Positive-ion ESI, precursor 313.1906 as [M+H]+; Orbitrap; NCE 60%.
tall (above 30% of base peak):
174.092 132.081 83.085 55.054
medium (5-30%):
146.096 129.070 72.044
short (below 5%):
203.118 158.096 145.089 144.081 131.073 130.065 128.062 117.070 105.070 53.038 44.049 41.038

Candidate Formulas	C19H24N2O2 (-1.5 ppm), C14H27F3N2S (-4.4 ppm), C12H29FN4S2 (+5.0 ppm); 13 CHNOPSFCl formulas within 5 ppm
Formula	C19H24N2O2
Precursor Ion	C19H25N2O2+
Fragments	174.092 C11H12NO+; 146.096 C10H12N+; 132.081 C9H10N+; 83.085 C6H11+; 55.054 C4H7+
Name	Praziquantel
Smiles	O=C(C1CCCCC1)N1CC(=O)N2CCc3ccccc3C2C1
